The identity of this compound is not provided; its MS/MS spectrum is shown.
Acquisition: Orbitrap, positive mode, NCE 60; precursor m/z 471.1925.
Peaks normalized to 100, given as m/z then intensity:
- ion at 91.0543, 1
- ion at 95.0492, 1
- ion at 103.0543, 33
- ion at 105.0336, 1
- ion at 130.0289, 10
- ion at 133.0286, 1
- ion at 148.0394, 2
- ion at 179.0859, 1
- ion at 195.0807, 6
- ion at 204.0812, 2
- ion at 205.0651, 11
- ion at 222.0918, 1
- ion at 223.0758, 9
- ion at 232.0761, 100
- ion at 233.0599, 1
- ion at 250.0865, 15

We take [M+H]+, so the intact neutral weighs 471.1925 - 1.0073 = 470.1852 Da.
Formula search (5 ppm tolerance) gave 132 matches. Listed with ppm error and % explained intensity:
C25H27FN2O6 -0.2 ppm, 100%
C29H22N6O -0.6 ppm, 86%
C21H26N8O3S +0.8 ppm, 100%
C14H32ClN10O2PS -0.9 ppm, 91%
C28H26N2O5 +2.2 ppm, 100%
Parsimony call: C28H26N2O5 (+2.2 ppm, RDBE 17) beats C25H27FN2O6, which covers the fragments equally but needs more heteroatom kinds.
Major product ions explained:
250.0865 C16H12NO2+, loss of C12H15NO3
232.0761 C16H10NO+, loss of C12H17NO4
205.0651 C15H9O+, loss of C13H18N2O4
130.0289 C8H4NO+, loss of C20H23NO4
103.0543 C8H7+, loss of C20H20N2O5
Assign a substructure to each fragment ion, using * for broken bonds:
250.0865 *C(Cc1ccccc1)N1C(=O)c2ccccc2C1=O
103.0543 *C(*)Cc1ccccc1
Match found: C28H26N2O5 / c1cccc2c1C(=O)N(C(Cc1ccccc1)C(=O)Nc1ccc(C(=O)OCCCC)cc1)C2=O
